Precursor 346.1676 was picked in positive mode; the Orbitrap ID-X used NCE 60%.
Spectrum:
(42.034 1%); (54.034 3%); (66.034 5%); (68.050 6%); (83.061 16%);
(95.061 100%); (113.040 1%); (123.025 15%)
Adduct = [M+H]+
Formula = C17H20FN5O2
Smiles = Cc1[nH]ncc1CNC(=O)N1CCN(C(=O)c2cccc(F)c2)CC1
